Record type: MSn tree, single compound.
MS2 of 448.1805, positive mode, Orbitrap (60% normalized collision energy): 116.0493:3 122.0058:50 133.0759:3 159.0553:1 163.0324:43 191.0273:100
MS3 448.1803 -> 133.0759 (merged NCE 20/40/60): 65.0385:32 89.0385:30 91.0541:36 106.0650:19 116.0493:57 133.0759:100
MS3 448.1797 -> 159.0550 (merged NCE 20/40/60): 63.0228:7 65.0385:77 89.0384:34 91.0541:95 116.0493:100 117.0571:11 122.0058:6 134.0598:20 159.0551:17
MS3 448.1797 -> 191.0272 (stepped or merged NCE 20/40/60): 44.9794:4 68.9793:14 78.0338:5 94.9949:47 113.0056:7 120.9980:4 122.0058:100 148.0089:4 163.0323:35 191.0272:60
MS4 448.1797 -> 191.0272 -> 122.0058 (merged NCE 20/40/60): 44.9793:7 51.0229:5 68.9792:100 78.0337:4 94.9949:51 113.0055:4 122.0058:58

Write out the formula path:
C24H26N5O2S+ -(C16H17N3O2S)-> C8H9N2+
C24H26N5O2S+ -(C15H19N3OS)-> C9H7N2O+
C24H26N5O2S+ -(C15H19N3O)-> C9H7N2OS+
How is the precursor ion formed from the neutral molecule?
[M+H]+
Neutral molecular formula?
C24H25N5O2S
Which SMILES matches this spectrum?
n1oc(CC2CCCN(C(=O)c3cc(-c4cccs4)nn3C)C2)nc1-c1ccccc1C
